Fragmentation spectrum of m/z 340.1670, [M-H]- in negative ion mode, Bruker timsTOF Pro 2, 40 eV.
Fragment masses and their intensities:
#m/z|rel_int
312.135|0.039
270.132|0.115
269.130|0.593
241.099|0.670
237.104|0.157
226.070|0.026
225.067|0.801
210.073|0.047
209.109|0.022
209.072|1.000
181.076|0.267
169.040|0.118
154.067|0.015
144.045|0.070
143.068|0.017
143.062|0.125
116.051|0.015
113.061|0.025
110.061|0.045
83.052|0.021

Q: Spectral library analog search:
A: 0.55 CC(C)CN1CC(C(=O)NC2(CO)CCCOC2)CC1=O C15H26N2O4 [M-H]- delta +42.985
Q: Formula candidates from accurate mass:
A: C19H23N3O3 (+1.0 ppm), C9H21F2N9O3 (+2.2 ppm), C13H24N7O2P (+4.0 ppm), C7H20F5N9O (+9.3 ppm); 42 CHNOPSFCl formulas within 10 ppm
Q: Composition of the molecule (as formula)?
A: C19H23N3O3
Q: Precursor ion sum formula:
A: C19H22N3O3-
Q: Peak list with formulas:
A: 241.099 C14H13N2O2-; 225.067 C13H9N2O2-; 209.072 C13H9N2O-
Q: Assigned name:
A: N-ethyl-2-[1-(methoxymethyl)cyclobutaneamido]quinoline-4-carboxamide
Q: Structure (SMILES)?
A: CCNC(=O)c1cc(NC(=O)C2(COC)CCC2)nc2ccccc12
